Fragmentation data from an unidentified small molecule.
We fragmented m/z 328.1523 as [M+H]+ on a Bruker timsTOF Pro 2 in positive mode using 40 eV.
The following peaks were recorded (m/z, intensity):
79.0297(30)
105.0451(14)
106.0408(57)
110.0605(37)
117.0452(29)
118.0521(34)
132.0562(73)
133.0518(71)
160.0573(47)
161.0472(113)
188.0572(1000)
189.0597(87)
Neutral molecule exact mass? 327.1444
Ion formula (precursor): C15H18N7O2+
Label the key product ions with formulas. 188.0572 C8H6N5O+, 133.0518 C6H5N4+, 110.0605 C6H8NO+, 79.0297 C4H3N2+
Which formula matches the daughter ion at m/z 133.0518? C6H5N4+
Which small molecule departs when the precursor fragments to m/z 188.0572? C7H12N2O
What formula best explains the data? C15H17N7O2
Count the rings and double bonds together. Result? 11
What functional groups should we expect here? urea; pyrazole; pyrimidine
Structure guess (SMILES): Cc1noc(C)c1CN(C)C(=O)Nc1cnn(-c2ncccn2)c1
Known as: 3-[(3,5-dimethyl-1,2-oxazol-4-yl)methyl]-3-methyl-1-[1-(pyrimidin-2-yl)-1H-pyrazol-4-yl]urea
